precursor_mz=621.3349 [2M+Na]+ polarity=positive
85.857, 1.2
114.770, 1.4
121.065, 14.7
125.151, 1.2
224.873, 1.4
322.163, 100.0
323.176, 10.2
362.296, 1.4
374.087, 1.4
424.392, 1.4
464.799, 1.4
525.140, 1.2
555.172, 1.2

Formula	C15H25NO5
Groups	amide; alcohol; methoxy; furan
Smiles	O(C)C(OC)c1ccc(C(=O)NC(CO)CC(C)(C)C)o1
Instrument	Bruker timsTOF Pro 2
Collision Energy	60 eV
Ccs	250.0
